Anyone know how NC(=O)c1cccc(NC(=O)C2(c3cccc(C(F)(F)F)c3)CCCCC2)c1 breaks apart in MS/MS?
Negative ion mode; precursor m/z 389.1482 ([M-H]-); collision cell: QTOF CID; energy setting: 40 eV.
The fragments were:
Intense, 30-100%: m/z 225.0905 [C13H12F3-], 227.1055 [C13H14F3-]
Moderate, 5-30%: m/z 161.0352 [C8H5N2O2-], 207.0996 [C13H13F2-]
